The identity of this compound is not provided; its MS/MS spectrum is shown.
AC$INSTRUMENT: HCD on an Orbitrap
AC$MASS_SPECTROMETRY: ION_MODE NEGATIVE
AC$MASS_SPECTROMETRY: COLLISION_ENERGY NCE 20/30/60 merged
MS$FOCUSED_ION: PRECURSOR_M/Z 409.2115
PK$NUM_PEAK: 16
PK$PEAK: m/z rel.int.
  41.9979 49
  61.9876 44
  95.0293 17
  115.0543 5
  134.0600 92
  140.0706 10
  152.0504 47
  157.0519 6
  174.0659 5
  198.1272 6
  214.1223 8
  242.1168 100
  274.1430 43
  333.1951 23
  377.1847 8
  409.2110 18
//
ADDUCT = [M-H]-
NEUTRAL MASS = 410.2206
FORMULA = C24H30N2O4
RDBE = 11
GROUPS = ester, amide, methoxy, benzene ring
SMILES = CC(C)CC(NC(=O)C(Cc1ccccc1)NC(=O)c1ccc(C)cc1)C(=O)OC
